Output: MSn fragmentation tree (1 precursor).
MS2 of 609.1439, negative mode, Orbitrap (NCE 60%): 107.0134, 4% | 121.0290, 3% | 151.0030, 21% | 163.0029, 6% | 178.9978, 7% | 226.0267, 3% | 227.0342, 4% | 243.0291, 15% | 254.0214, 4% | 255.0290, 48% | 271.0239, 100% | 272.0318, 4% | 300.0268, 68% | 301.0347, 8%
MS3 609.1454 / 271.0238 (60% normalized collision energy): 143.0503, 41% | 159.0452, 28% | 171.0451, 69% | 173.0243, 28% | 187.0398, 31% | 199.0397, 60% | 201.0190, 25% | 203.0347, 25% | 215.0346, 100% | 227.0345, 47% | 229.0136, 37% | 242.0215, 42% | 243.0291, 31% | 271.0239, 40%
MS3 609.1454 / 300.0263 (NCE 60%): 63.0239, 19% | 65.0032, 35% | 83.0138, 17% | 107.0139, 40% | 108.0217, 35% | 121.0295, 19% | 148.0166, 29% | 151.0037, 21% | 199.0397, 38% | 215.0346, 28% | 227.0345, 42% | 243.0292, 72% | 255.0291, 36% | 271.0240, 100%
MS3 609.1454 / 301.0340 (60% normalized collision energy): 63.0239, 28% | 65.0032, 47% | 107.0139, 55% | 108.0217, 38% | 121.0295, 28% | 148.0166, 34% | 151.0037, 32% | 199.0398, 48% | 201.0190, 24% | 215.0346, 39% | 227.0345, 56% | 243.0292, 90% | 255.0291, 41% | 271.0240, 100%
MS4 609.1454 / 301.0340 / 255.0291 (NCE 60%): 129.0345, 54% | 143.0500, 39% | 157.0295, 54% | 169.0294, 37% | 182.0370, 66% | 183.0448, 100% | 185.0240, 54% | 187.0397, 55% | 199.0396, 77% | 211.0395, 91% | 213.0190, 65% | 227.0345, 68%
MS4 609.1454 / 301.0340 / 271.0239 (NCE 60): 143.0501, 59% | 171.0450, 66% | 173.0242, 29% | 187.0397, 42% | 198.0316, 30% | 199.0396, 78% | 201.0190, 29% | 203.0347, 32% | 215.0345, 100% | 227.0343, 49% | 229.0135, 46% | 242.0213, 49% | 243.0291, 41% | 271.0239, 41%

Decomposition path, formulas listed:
C27H29O16-, minus C13H22O10 gives C14H7O6-
C27H29O16-, minus C12H21O9 gives C15H8O7-
C27H29O16-, minus C12H20O9 gives C15H9O7-, minus CH2O2 gives C14H7O5-
C27H29O16-, minus C12H20O9 gives C15H9O7-, minus CH2O gives C14H7O6-
Question: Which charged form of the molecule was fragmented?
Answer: [M-H]-
Question: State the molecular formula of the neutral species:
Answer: C27H30O16
Question: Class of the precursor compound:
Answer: Phenylpropanoids and polyketides > Flavonoids > Flavonoid glycosides
Question: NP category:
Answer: Shikimates and Phenylpropanoids > Flavonoids
Question: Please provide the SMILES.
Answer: C1(O)C(O)C(COC2OC(C)C(O)C(O)C2O)OC(Oc2c(-c3ccc(O)c(O)c3)oc3cc(O)cc(O)c3c2=O)C1O
Question: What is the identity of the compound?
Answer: RUTIN
Question: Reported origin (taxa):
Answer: Hypericum perforatum, Styphnolobium japonicum and others
